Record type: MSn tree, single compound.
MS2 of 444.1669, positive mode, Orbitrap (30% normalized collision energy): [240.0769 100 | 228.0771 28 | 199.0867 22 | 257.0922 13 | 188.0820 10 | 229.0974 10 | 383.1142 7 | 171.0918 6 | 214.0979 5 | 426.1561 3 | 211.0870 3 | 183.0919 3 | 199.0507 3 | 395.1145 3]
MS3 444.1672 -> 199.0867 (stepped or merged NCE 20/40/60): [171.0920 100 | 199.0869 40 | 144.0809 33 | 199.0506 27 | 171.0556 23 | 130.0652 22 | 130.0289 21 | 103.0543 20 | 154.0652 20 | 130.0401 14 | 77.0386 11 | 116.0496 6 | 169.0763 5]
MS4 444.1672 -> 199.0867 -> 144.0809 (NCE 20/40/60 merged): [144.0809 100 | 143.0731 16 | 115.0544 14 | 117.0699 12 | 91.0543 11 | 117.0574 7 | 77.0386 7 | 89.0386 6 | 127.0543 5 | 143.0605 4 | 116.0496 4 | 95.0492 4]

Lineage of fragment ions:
C24H22N5O4+ -(C12H11N3O3)-> C12H11N2O+ -(C2HNO)-> C10H10N+
Question: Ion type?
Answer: [M+H]+
Question: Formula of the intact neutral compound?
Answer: C24H21N5O4
Question: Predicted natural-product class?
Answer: Alkaloids / Anthranilic acid alkaloids / Quinazoline alkaloids
Question: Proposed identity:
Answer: Cottoquinazoline F
Question: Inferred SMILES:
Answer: n12c(nc3ccccc3c1=O)C1OC3(CC2C(=O)N1C)c1ccccc1N1C(=O)C(C)NC13
Question: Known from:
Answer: Aspergillus fischeri
